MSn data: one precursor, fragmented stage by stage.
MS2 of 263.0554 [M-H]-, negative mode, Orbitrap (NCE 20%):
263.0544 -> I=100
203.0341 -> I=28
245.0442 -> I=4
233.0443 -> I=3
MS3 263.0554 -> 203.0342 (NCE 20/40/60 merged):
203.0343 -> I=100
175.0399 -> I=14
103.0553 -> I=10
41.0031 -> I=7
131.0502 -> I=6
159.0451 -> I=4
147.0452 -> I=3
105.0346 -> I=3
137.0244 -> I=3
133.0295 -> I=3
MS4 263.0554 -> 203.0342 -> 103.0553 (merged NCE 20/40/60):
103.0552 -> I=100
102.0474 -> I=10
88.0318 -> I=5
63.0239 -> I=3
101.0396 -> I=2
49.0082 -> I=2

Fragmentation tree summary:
C13H11O6- -(C2H4O2)-> C11H7O4-
1. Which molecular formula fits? C13H12O6
2. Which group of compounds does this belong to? Organoheterocyclic compounds > Benzopyrans > 1-benzopyrans
3. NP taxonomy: Polyketides / Chromanes
4. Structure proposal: CC1(O)Cc2oc3cc(O)c(O)cc3c(=O)c2CO1
5. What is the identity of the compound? Penialidin F
